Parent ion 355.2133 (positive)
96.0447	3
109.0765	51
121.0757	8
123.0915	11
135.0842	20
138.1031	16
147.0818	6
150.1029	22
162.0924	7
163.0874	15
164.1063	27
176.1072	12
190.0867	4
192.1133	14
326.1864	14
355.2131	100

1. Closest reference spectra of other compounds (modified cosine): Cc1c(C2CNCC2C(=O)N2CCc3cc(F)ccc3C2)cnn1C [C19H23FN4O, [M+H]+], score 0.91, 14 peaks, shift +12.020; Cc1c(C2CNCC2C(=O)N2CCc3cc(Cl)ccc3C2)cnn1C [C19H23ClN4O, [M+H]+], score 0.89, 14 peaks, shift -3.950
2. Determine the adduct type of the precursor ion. [M+H]+
3. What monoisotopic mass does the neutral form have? 354.2056
4. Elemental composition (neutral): C20H26N4O2
5. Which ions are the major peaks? 164.1063 C10H14NO+; 150.1029 C8H12N3+; 109.0765 C6H9N2+
6. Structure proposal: COc1ccc2c(c1)CN(C(=O)C1CNCC1c1cnn(C)c1C)CC2
7. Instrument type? Bruker timsTOF Pro 2
8. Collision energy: stepped 20/40/60 eV
9. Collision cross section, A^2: 186.5
